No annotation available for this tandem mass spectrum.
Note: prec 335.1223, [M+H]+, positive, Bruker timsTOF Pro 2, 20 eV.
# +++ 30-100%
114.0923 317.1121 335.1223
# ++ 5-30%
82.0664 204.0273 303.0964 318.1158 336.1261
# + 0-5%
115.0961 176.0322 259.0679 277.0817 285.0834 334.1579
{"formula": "C14H17F3N2O4", "smiles": "COC1CC(CO)N(C(=O)c2ccc(OCC(F)(F)F)cn2)C1"}
